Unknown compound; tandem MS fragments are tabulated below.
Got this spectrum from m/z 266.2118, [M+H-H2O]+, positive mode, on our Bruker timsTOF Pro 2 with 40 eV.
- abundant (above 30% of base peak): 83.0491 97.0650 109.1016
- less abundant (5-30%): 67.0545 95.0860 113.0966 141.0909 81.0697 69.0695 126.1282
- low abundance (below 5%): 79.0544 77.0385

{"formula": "C16H29NO3", "smiles": "CC(C(=O)NCC1(C)CCCCC1O)C1CCOCC1"}
